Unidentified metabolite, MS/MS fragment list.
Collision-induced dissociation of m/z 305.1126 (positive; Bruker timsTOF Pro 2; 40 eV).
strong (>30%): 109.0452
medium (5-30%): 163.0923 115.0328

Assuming [M+H]+, subtracting the adduct gives 305.1126 - 1.0073 = 304.1053 Da for the neutral.
Only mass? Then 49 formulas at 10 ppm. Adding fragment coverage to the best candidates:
C16H17FN2OS +2.5 ppm, 100%
C15H19ClF2O2 +3.8 ppm, 100%
C14H19F2O3P +4.4 ppm, 100%
C13H15F3N2O3 +6.1 ppm, 100%
C18H18ClFO +7.6 ppm, 100%
Fragment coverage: C16H17FN2OS equals C15H19ClF2O2. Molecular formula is C16H17FN2OS (+2.5 ppm, RDBE 9).
The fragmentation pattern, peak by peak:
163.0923 C11H12F+, loss of C5H6N2OS
115.0328 C4H7N2S+, loss of C12H11FO
109.0452 C7H6F+, loss of C9H12N2OS; fluorobenzyl
Matched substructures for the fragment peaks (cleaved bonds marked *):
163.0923 *C1(c2ccccc2F)CCCC1
115.0328 *Nc1nc(C)cs1
Solution: 1-(2-fluorophenyl)-N-(4-methyl-1,3-thiazol-2-yl)cyclopentane-1-carboxamide (C16H17FN2OS), SMILES Cc1csc(NC(=O)C2(c3ccccc3F)CCCC2)n1.
